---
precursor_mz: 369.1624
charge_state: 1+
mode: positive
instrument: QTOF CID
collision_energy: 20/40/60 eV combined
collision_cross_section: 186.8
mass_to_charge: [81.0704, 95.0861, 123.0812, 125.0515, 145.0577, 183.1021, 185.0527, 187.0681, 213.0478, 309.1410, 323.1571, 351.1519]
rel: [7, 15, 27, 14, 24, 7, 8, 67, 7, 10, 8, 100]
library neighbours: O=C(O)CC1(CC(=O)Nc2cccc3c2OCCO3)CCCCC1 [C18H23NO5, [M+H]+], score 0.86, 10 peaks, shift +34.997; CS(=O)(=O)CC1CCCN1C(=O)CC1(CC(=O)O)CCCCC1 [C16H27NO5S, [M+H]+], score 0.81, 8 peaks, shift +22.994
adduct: [M+H]+
candidate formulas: C18H22F2N2O4 (+1.0 ppm), C15H26ClF5O2 (+2.6 ppm), C9H21F5N8S (+5.8 ppm), C11H25FN8OS2 (-6.9 ppm); 81 CHNOPSFCl formulas within 10 ppm
formula: C18H22F2N2O4
neutral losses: H2O (water) to 351.1519; C2H4O2 (acetic acid) to 309.1410
smiles: CC(=O)Nc1cc(NC(=O)CC2(CC(=O)O)CCCCC2)c(F)cc1F
name: 2-(1-{[(5-acetamido-2,4-difluorophenyl)carbamoyl]methyl}cyclohexyl)acetic acid
